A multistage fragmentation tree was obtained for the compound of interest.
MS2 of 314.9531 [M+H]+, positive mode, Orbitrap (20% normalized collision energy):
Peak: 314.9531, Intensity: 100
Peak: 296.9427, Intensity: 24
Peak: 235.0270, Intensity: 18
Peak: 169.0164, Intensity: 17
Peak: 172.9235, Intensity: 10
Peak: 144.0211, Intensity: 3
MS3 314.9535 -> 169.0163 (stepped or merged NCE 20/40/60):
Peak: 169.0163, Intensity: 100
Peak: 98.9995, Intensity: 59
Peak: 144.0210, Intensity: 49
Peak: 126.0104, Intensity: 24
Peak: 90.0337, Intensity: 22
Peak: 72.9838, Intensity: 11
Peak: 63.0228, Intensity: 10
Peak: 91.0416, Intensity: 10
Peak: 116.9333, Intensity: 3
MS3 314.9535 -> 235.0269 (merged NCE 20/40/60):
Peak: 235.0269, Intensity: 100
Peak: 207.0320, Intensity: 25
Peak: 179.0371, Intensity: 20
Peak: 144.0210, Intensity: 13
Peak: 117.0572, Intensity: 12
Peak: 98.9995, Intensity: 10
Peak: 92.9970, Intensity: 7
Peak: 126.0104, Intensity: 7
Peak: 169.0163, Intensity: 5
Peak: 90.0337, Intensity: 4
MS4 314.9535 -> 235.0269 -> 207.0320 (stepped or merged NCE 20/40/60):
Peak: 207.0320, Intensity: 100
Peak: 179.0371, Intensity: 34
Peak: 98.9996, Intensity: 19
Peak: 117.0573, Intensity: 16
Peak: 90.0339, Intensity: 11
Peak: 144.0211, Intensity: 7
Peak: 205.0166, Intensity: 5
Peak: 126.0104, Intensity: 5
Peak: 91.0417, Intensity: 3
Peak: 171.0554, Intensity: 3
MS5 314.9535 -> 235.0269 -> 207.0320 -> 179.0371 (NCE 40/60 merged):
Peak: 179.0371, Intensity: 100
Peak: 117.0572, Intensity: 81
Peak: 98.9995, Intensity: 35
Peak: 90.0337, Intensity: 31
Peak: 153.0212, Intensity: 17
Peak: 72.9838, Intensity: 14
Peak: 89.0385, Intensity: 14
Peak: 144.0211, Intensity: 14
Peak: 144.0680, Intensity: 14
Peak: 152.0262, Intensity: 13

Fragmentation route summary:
C11H9BrClN2O2+ -(C4H3BrO)-> C7H6ClN2O+
C11H9BrClN2O2+ -(BrH)-> C11H8ClN2O2+ -(CO)-> C10H8ClN2O+ -(CO)-> C9H8ClN2+
FORMULA: C11H8BrClN2O2
SMILES: Cc1nc(NC(=O)c2ccc(Br)o2)ccc1Cl
